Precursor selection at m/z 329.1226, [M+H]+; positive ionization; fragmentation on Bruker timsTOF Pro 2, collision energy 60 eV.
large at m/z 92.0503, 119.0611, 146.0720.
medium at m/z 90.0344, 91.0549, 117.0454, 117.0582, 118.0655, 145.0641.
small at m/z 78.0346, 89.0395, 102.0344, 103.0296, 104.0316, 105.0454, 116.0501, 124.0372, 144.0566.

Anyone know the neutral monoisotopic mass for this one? 328.1147
Composition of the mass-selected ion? C14H16F3N4O2+
Top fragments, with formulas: 116.0501 C5H7FNO+
Deduce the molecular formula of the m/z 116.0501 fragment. C5H7FNO+
Interpret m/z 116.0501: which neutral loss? C9H9F2N3O
Which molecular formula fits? C14H15F3N4O2
Substructures: amide, methoxy, pyridine, pyrazole, trifluoromethyl
Candidate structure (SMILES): COC1(C(F)(F)F)CN(C(=O)Cn2ncc3cc(C)cnc32)C1
Annotated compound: 1-[3-methoxy-3-(trifluoromethyl)azetidin-1-yl]-2-{5-methyl-1H-pyrazolo[3,4-b]pyridin-1-yl}ethan-1-one
